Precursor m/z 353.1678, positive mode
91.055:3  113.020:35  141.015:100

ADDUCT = [M+H]+
CANDIDATE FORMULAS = C18H22F2N2O3 (+1.9 ppm), C15H26ClF5O (+3.7 ppm), C11H25N6O5P (-5.3 ppm); 57 CHNOPSFCl formulas within 10 ppm
FORMULA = C18H22F2N2O3
PRECURSOR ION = C18H23F2N2O3+
FRAGMENTS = 141.015 C7H3F2O+, 113.020 C6H3F2+
GROUPS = amide; benzene ring; piperidine; aryl fluoride
SMILES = NC(=O)C1CCOC1CC1CCN(C(=O)c2cccc(F)c2F)CC1
INSTRUMENT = Bruker timsTOF Pro 2
COLLISION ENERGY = 60 eV
CCS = 174.7
